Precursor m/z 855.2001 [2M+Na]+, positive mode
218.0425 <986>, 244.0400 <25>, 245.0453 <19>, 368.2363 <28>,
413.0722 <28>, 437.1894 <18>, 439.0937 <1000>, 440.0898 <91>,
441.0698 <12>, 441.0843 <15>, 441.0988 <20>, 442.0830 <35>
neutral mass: 416.1042
formula: C20H20N2O6S
fragments: 218.0425 C9H9NNaO4+
smiles: CC(=O)Nc1sc2c(c1C(=O)OCC(=O)Nc1ccc3c(c1)OCO3)CCCC2
instrument: Bruker timsTOF Pro 2
collision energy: 60 eV
ccs: 277.8
